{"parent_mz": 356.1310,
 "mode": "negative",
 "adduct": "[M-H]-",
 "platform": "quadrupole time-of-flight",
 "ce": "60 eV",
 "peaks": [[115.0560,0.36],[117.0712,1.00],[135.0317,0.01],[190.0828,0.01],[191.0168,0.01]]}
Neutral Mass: 357.1376
Formula: C20H20FNO4
Groups: carboxylic acid; amide; methoxy; benzene ring; pyrrolidine; aryl fluoride
Smiles: COC(C(=O)N1CC(C(=O)O)C(c2ccccc2)C1)c1ccc(F)cc1
